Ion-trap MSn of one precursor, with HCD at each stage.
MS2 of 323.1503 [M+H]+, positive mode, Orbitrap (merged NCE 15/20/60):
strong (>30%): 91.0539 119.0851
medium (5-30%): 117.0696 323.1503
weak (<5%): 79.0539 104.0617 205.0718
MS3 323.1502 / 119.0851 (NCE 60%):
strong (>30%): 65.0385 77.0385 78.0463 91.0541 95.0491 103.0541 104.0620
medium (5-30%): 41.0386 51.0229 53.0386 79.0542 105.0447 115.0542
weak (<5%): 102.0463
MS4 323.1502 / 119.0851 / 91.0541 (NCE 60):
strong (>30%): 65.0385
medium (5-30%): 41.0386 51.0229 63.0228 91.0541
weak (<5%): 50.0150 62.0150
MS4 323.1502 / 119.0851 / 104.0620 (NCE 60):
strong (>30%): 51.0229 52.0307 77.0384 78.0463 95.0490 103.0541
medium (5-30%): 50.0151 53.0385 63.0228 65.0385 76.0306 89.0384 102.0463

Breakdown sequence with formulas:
C18H19N4O2+, minus C9H8N4O2 gives C9H11+, minus C2H4 gives C7H7+
C18H19N4O2+, minus C9H8N4O2 gives C9H11+, minus CH3 gives C8H8+
{"formula": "C18H18N4O2", "name": "N-[(4-ETHYLPHENYL)METHYL]-2-[5-(PYRIDIN-2-YL)-1,3,4-OXADIAZOL-2-YL]ACETAMIDE", "smiles": "CCc1ccc(CNC(=O)Cc2nnc(-c3ccccn3)o2)cc1"}
